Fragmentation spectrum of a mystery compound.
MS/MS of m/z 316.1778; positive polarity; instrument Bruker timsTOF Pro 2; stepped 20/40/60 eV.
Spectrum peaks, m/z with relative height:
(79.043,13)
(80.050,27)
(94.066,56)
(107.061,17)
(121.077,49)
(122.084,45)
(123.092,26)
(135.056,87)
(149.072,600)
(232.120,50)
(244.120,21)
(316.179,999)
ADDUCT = [M+H]+
FORMULA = C16H21N5O2
SMILES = CN(C)c1ccc(C(=O)Nc2cnn(CC3CCCO3)c2)cn1
